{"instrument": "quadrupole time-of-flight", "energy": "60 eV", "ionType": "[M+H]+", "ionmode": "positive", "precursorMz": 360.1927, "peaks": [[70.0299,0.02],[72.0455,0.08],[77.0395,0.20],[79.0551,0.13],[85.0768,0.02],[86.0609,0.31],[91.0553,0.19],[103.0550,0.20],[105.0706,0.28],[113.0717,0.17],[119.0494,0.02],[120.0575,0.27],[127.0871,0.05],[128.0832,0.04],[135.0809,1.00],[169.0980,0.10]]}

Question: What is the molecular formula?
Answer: C19H25N3O4
Question: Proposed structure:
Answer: COc1cc(CC(=O)N2CCOC(c3nnc(C(C)C)o3)C2)ccc1C
Question: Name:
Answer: 2-(3-methoxy-4-methylphenyl)-1-{2-[5-(propan-2-yl)-1,3,4-oxadiazol-2-yl]morpholin-4-yl}ethan-1-one
